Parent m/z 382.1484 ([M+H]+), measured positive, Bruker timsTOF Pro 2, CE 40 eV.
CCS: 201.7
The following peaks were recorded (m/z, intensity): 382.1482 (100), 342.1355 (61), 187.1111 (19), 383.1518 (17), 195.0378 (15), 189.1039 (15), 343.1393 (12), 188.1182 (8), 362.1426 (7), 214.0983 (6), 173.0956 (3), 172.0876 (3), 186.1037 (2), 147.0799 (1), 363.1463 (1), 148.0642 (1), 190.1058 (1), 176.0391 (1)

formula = C20H17F2N5O
groups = amide; benzene ring; imidazole
smiles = Cn1c(C2CC2)nc2cc(NC(=O)c3ccc4[nH]c(C(F)F)nc4c3)ccc21
name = N-(2-cyclopropyl-1-methyl-1H-1,3-benzodiazol-5-yl)-2-(difluoromethyl)-1H-1,3-benzodiazole-5-carboxamide
